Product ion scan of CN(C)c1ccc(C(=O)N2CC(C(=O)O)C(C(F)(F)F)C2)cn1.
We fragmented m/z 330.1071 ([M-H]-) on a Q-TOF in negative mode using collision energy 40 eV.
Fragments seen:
146.072 ... 18
164.082 ... 25
176.083 ... 22
182.072 ... 18
183.057 ... 32
183.080 ... 14
184.064 ... 91
197.072 ... 29
198.104 ... 92
211.075 ... 100
225.091 ... 30
226.098 ... 83
